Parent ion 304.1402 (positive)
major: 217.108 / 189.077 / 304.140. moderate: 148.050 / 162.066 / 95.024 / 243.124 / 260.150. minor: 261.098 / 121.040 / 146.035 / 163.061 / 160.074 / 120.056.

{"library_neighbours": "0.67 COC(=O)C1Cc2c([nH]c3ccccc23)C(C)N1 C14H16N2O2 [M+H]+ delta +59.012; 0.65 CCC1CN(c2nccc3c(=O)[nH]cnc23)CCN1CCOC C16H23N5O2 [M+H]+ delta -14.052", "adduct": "[M+H]+", "formula": "C14H17N5O3", "fragments": "217.108 C11H13N4O+, 189.077 C9H9N4O+, 148.050 C7H6N3O+", "class": "Organoheterocyclic compounds > Diazinanes > Piperazines", "groups": "carboxylic acid, secondary amine, pyridine, piperazine, pyrimidine", "name": "pipemidic acid", "smiles": "CCn1cc(C(=O)O)c(=O)c2cnc(N3CCNCC3)nc21", "instrument": "Orbitrap ID-X, MSn scans merged into one pseudo-MS2", "collision_energy": "stepped or merged NCE 20/30/40/60"}
